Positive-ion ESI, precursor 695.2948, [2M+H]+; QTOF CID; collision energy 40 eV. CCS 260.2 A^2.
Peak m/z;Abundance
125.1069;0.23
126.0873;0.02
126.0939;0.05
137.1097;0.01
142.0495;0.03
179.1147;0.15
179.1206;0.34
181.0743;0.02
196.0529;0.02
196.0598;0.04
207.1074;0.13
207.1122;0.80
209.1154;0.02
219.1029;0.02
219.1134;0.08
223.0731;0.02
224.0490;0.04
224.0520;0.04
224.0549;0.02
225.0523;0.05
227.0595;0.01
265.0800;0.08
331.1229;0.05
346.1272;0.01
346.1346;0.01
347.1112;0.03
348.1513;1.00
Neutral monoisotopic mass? 347.1445
Suggest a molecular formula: C18H19F2N3O2
Index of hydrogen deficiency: 10
What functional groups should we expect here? lactam; benzene ring; aryl fluoride
Proposed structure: O=C1CC(c2nc(CC3CCCC3)no2)CN1c1c(F)cccc1F
